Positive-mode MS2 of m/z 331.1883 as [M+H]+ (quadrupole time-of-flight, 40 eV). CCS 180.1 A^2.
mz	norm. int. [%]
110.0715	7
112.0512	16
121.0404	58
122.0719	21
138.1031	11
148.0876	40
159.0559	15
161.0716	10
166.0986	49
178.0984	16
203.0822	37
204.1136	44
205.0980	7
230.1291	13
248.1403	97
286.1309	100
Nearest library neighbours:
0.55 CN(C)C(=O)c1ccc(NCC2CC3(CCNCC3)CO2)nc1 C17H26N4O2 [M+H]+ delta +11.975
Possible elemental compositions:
C16H22N6O2 (+1.8 ppm), C11H23ClN10 (+4.4 ppm), C10H24F2N6O4 (-5.1 ppm); 38 CHNOPSFCl formulas within 10 ppm
Write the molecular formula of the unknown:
C16H22N6O2
What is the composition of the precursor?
C16H23N6O2+
Rings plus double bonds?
9
Which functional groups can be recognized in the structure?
amide, pyridine
What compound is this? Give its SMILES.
Cc1n[nH]c(C2CCC(CNc3ccc(C(=O)N(C)C)cn3)O2)n1
